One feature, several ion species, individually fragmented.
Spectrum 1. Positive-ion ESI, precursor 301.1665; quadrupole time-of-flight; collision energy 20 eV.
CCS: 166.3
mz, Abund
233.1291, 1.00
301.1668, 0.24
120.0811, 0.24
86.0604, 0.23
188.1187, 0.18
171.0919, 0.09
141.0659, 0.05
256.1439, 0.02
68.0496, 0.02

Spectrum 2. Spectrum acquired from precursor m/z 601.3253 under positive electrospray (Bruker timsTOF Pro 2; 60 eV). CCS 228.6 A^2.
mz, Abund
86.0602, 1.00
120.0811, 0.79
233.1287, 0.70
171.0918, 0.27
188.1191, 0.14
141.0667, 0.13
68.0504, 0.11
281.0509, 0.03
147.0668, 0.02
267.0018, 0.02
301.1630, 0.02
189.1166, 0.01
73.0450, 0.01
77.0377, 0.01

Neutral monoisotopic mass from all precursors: 300.1592 from 301.1665 as [M+H]+, 300.1590 from 601.3253 as [2M+H]+.
1. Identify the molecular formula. C16H20N4O2
2. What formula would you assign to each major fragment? from the [M+H]+ precursor, 233.1291 C13H17N2O2+; 188.1187 C11H14N3+; 171.0919 C11H11N2+; 120.0811 C8H10N+; 86.0604 C4H8NO+
3. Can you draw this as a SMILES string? n1cccn1Cc1ccc(CNC(=O)C2CC(O)CN2)cc1
